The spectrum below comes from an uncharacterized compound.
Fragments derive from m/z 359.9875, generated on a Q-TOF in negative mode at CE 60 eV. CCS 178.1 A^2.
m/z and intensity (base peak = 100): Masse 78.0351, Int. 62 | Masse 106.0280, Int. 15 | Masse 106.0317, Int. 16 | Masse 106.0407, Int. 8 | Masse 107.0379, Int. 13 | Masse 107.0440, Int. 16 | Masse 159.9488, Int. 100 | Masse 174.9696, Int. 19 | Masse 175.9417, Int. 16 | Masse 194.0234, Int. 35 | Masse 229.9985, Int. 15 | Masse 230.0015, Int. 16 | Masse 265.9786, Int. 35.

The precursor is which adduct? [M-H]-. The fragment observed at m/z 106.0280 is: C6H4NO-. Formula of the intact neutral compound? C14H13Cl2NO4S. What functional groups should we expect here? methoxy; aniline nitrogen; sulfonamide; benzene ring; aryl chloride. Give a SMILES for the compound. COc1ccc(NS(=O)(=O)c2cc(Cl)c(OC)cc2Cl)cc1.
